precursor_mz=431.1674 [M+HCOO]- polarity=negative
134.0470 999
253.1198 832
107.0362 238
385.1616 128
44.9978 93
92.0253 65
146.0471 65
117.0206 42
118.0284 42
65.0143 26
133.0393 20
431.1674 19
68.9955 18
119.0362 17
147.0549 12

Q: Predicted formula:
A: C18H22N6O4
Q: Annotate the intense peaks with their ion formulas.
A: 385.1616 C18H21N6O4-, 146.0471 C6H4N5-, 134.0470 C5H4N5-, 118.0284 C5H2N4-, 117.0206 C5HN4-
Q: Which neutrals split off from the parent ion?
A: CH2O2 (formic acid from the adduct) to 385.1616
Q: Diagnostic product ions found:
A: 134.0470 = deprotonated adenine
Q: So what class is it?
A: Purine nucleosides
Q: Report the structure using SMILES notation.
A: Nc1ccc(CCNc2ncnc3c2ncn3C2OC(CO)C(O)C2O)cc1
Q: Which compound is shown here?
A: APNEA
Q: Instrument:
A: Orbitrap ID-X, MSn scans merged into one pseudo-MS2
Q: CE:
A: merged NCE 15/20/40/60
